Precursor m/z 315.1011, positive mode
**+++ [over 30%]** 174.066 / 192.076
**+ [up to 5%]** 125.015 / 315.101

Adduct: [M+H]+
Neutral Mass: 314.0934
Candidate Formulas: C9H14F4N6S (+0.5 ppm), C16H15ClN4O (+1.2 ppm), C12H20ClFO6 (+1.8 ppm); 31 CHNOPSFCl formulas within 5 ppm
Formula: C16H15ClN4O
Precursor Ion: C16H16ClN4O+
Fragments: 174.066 C9H8N3O+; 125.015 C7H6Cl+
Diagnostic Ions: 125.015 = chlorobenzyl
Smiles: Cc1cc(C)n2ncc(C(=O)NCc3ccc(Cl)cc3)c2n1
Instrument: Orbitrap ID-X
Collision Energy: NCE 20%
